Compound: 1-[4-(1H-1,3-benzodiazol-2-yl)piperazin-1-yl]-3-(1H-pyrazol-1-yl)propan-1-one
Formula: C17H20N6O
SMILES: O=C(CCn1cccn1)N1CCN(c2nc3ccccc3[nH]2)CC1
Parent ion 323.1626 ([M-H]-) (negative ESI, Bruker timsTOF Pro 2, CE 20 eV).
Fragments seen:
large (above 30% of base peak): m/z 255.126 [C14H15N4O-],323.163 [C17H19N6O-]
medium (5-30%): m/z 158.071 [C9H8N3-],201.113 [C11H13N4-]
